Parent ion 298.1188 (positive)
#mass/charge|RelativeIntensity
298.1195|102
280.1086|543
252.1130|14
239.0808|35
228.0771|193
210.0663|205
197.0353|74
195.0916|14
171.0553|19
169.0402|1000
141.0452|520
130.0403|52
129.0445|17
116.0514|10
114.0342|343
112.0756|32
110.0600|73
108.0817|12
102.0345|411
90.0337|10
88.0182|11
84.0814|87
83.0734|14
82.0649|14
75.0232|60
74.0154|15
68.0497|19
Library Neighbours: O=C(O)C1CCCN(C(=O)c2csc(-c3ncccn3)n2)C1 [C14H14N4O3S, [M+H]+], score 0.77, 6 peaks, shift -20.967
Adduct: [M+H]+
Neutral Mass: 297.1113
Formula: C16H15N3O3
Name: 3-(3-cyanophenyl)-N-(3-hydroxycyclobutyl)-N-methyl-1,2-oxazole-5-carboxamide
Smiles: CN(C(=O)c1cc(-c2cccc(C#N)c2)no1)C1CC(O)C1
Instrument: Bruker timsTOF Pro 2
Collision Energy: stepped 20/40/60 eV
Ccs: 178.6
